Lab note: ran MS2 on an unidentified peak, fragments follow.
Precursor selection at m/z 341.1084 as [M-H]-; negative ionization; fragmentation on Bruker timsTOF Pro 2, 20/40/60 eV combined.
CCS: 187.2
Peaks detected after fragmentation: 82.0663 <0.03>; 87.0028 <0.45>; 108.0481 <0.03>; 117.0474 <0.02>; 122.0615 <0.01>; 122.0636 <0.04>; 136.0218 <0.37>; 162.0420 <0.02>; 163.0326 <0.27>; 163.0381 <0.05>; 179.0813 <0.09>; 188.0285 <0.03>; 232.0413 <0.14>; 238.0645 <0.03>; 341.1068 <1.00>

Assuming [M-H]-, what neutral mass results? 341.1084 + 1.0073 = 342.1157 Da.
78 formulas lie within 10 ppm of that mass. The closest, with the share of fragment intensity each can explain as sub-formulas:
C10H18N10S2 -0.2 ppm, 100%
C14H19FN4O3S -1.5 ppm, 100%
C17H18N4O2S +1.8 ppm, 100%
C12H19ClN8S +4.3 ppm, 100%
Fragment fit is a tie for C17H18N4O2S and C10H18N10S2. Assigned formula C17H18N4O2S (+1.8 ppm, RDBE 11).
Observed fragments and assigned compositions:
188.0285 C9H6N3S-, loss of C8H11NO2
179.0813 C9H11N2O2-, loss of C8H6N2S
163.0326 C8H7N2S-, loss of C9H10N2O2
87.0028 C2H3N2S-, loss of C15H14N2O2
For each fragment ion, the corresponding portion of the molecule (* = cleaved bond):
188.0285 *NCc1nnc(-c2ccccc2)s1
179.0813 *CNC(=O)NC(C)c1ccc(C)o1
163.0326 *c1nnc(-c2ccccc2)s1
87.0028 *c1nnc(*)s1
The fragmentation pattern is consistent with Cc1ccc(C(C)NC(=O)NCc2nnc(-c3ccccc3)s2)o1, formula C17H18N4O2S.
